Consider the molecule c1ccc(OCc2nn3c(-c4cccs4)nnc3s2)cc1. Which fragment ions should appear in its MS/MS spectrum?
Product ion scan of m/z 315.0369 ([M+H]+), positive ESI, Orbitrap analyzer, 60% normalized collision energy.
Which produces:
**Intense (> 30 %)** 110.0055 / 126.9666 / 194.9918
**Moderate (5–30 %)** 57.9868 / 79.0538 [C6H7+] / 95.0487 [C6H7O+] / 108.9976 / 166.9856
